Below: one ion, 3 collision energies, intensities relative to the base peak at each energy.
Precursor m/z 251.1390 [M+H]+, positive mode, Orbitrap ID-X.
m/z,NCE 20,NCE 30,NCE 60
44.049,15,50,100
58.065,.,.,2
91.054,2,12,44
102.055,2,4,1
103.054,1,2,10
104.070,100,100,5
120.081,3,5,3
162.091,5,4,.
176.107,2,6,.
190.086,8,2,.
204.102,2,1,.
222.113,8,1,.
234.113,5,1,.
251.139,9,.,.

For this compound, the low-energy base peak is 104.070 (C4H10NO2+) and the high-energy base peak is 44.049 (C2H6N+).
Assign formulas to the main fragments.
104.070 C4H10NO2+, 103.054 C8H7+, 91.054 C7H7+, 44.049 C2H6N+
Formula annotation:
C13H18N2O3
Proposed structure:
COC(=O)C(C)NC(=O)C(CN)c1ccccc1
